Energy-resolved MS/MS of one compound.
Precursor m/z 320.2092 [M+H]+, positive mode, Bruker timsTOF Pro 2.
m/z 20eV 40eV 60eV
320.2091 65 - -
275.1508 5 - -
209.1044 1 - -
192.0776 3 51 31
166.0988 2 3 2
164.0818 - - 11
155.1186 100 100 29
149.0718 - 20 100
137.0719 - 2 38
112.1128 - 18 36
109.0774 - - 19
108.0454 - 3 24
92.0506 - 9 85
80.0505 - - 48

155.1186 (C8H15N2O+) dominates at low energy and 149.0718 (C8H9N2O+) at high energy.
- Exercise: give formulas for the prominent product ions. 192.0776 C9H10N3O2+, 164.0818 C8H10N3O+, 155.1186 C8H15N2O+, 149.0718 C8H9N2O+, 137.0719 C7H9N2O+, 112.1128 C7H14N+, 109.0774 C6H9N2+, 108.0454 C6H6NO+
- What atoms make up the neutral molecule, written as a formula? C16H25N5O2
- Propose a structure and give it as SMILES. CN(C)C1CCC(NC(=O)N2CCc3c(ncn(C)c3=O)C2)C1
